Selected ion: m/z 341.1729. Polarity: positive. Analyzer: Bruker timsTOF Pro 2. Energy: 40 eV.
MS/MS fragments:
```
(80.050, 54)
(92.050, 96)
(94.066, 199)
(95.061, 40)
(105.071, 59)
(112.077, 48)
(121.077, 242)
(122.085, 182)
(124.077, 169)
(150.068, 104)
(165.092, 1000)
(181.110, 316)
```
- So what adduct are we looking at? [M+H]+
- What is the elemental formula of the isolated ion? C17H21N6O2+
- Identify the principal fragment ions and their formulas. 181.110 C8H13N4O+; 150.068 C7H8N3O+; 94.066 C6H8N+
- Anyone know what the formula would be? C17H20N6O2
- Functional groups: methoxy; tertiary amine; benzene ring; pyrrolidine
- Give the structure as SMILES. COC1CN(Cc2nc(Cc3ccccc3)no2)CC1c1c[nH]nn1
